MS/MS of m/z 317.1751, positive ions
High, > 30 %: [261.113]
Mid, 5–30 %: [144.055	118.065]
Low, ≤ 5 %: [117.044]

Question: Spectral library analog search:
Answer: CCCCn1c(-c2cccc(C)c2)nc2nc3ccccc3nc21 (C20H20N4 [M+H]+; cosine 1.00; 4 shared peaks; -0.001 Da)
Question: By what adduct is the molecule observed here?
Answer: [M+H]+
Question: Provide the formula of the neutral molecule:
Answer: C20H20N4
Question: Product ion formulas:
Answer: 261.113 C16H13N4+
Question: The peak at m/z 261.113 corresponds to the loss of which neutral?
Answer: C4H8
Question: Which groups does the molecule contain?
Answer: benzene ring, imidazole
Question: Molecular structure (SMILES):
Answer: CCC(C)n1c(-c2ccc(C)cc2)nc2nc3ccccc3nc21
Question: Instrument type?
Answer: Orbitrap ID-X
Question: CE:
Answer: 60% (normalized)
